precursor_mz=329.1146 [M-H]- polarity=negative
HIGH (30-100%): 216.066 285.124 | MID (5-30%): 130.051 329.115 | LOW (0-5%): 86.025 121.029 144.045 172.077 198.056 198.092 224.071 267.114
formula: C17H18N2O5
precursor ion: C17H17N2O5-
fragments: 285.124 C16H17N2O3-; 172.077 C11H10NO-; 130.051 C5H8NO3-
neutral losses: CO2 (carbon dioxide) to 285.124
smiles: O=C(O)C1COCCN1C(=O)CCc1ncc(-c2ccccc2)o1
name: 4-[3-(5-phenyl-1,3-oxazol-2-yl)propanoyl]morpholine-3-carboxylic acid
instrument: Bruker timsTOF Pro 2
collision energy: 20 eV
ccs: 180.4
